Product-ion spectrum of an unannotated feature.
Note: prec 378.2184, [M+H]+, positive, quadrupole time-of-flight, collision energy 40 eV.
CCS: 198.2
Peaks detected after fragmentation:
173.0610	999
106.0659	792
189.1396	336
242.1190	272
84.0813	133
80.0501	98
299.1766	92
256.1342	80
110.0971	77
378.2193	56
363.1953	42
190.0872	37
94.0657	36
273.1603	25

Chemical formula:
C23H27N3O2
Inferred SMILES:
Cc1c(C(=O)NC2CCN(C(C)c3ccncc3)CC2)oc2c(C)cccc12
